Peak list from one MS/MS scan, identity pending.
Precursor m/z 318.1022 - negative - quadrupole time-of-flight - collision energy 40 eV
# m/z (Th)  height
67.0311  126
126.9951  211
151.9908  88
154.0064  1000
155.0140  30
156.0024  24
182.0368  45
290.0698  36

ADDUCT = [M-H]-
PRECURSOR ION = C16H17ClN3O2-
FORMULA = C16H18ClN3O2
SMILES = O=C(CCCn1cccn1)NC1CCOc2c(Cl)cccc21
